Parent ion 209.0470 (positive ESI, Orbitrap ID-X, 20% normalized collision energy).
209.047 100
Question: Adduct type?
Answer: [M+H]+
Question: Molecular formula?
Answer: C8H5FN4O2
